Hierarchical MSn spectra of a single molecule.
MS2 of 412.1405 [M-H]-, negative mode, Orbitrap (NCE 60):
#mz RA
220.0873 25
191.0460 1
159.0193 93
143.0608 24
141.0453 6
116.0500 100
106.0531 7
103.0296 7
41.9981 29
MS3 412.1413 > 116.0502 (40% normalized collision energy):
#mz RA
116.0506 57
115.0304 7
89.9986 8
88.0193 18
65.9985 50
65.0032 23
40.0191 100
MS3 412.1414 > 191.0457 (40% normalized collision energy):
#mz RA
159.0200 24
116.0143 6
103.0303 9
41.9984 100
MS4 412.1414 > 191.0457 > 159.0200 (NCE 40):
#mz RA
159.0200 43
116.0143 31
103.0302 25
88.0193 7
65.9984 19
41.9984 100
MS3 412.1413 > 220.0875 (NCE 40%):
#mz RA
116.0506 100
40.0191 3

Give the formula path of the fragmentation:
C23H18N5O3- -(C15H12N4O3)-> C8H6N-
C23H18N5O3- -(C14H11N3)-> C9H7N2O3- -(CH4O)-> C8H3N2O2-
C23H18N5O3- -(C9H8N2O3)-> C14H10N3-
Top-ranked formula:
C23H19N5O3
Structure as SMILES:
COC(=O)Nc1ccc(NC(=O)c2cn(-c3ccccc3)nc2-c2cccnc2)cc1
